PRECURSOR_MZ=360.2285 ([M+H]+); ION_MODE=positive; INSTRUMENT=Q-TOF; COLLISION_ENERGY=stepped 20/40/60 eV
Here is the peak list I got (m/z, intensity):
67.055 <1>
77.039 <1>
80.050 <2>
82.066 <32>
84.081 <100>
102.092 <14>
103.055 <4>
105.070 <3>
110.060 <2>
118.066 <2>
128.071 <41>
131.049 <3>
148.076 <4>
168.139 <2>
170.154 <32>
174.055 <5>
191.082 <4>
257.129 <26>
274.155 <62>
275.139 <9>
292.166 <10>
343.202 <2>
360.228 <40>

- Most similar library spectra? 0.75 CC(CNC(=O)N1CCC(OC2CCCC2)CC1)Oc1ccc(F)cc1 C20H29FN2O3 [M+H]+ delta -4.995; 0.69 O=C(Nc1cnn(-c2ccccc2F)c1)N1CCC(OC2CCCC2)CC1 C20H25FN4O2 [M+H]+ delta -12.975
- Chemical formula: C20H29N3O3
- Annotated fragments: 274.155 C15H20N3O2+, 128.071 C6H10NO2+, 84.081 C5H10N+
- Annotated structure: O(C1CCCC1)C1CCN(C(=O)NCCc2cccc(C(N)=O)c2)CC1
